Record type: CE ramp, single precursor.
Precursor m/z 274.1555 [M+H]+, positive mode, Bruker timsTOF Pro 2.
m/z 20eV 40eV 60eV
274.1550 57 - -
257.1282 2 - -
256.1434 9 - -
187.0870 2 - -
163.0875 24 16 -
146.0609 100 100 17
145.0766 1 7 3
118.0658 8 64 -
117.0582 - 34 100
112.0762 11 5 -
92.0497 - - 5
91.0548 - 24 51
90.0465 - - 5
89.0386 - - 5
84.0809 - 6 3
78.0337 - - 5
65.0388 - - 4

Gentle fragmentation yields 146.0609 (C9H8NO+) as the main ion, while stronger fragmentation makes 117.0582 (C8H7N+) the main ion.
Formula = C15H19N3O2
Smiles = CC1NC(=O)CCC1NC(=O)c1cccnc1C1CC1
